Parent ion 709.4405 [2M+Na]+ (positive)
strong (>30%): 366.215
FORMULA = C20H29N3O2
FRAGMENTS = 366.215 C20H29N3NaO2+
INSTRUMENT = Bruker timsTOF Pro 2
COLLISION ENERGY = 40 eV
CCS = 272.0
